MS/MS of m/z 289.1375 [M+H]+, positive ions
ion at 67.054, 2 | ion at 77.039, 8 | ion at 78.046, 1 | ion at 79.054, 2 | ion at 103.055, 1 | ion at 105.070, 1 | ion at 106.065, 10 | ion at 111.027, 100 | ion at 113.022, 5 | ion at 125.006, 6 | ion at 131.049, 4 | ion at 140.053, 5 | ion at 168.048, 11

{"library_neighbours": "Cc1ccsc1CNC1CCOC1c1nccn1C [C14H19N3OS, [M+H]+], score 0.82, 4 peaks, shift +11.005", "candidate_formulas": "C16H20N2OS (+2.0 ppm), C11H20F4N2S (+6.6 ppm), C8H16F4N6O (-6.8 ppm), C18H18F2O (-8.1 ppm), C16H17FN2O2 (+9.8 ppm); 30 CHNOPSFCl formulas within 10 ppm", "formula": "C16H20N2OS", "diagnostic_ions": "77.039 = phenyl", "groups": "amide, primary amine, benzene ring, thiophene", "smiles": "CN(CCc1cccs1)C(=O)CC(N)c1ccccc1", "instrument": "Bruker timsTOF Pro 2", "collision_energy": "40 eV", "ccs": "165.1"}
